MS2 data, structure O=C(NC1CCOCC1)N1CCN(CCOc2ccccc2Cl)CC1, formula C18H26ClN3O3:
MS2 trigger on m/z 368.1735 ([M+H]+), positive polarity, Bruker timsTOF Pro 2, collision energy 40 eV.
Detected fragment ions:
intense (> 30 %) at m/z 241.1109.
moderate (5–30 %) at m/z 84.0816, 85.0768, 86.0845, 113.1080, 155.0266, 198.0688.
faint (≤ 5 %) at m/z 70.0657, 84.0688, 99.0923, 239.0949, 267.0911.
